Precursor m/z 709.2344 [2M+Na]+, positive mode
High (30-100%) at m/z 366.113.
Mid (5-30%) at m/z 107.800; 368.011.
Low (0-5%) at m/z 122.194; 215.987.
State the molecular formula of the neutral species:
C19H18FNO4
Instrument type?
Bruker timsTOF Pro 2
Energy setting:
60 eV
Collision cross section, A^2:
263.4
